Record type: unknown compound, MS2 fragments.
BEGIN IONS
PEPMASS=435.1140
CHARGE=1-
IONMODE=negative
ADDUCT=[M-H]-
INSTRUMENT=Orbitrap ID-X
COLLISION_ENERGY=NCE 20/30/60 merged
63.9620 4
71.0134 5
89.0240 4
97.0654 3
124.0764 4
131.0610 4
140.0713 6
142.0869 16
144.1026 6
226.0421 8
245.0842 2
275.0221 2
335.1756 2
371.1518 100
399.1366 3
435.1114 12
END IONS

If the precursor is [M-H]-, then M = 435.1140 + 1.0073 = 436.1213 Da.
Only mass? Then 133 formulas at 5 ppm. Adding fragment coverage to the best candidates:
C17H23F3N4O2S2 -0.4 ppm, 94%
C19H21FN4O5S -0.9 ppm, 97%
C21H25ClN2O4S -2.5 ppm, 100%
With C21H25ClN2O4S, the peak at m/z 399.1366 becomes C21H23N2O4S-; with C19H21FN4O5S it stays unassigned.
The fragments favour C21H25ClN2O4S (-2.5 ppm; RDBE 10).
Fragment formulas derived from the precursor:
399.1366 C21H23N2O4S-, loss of hydrogen chloride (ClH)
371.1518 C21H24ClN2O2-, loss of sulfur dioxide (O2S)
226.0421 C14H9ClN-, loss of C7H15NO4S
144.1026 C7H14NO2-, loss of C14H10ClNO2S
142.0869 C7H12NO2-, loss of C14H12ClNO2S
131.0610 C8H7N2-, loss of C13H17ClO4S
124.0764 C7H10NO-, loss of C14H14ClNO3S
71.0134 C3H3O2-, loss of C18H21ClN2O2S
63.9620 O2S-, loss of C21H24ClN2O2
Substructures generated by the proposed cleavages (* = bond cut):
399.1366 *c1ccc2c(c1)S(=O)(=O)N(C)c1ccccc1C2NCCCCCCC(=O)O
371.1518 *c1cc(Cl)ccc1C(NCCCCCCC(=O)O)c1ccccc1N(*)C
144.1026 *NCCCCCCC(=O)O
142.0869 *NCCCCCCC(=O)O
The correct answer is Tianeptine, C21H25ClN2O4S, SMILES CN1c2ccccc2C(NCCCCCCC(=O)O)c2ccc(Cl)cc2S1(=O)=O.
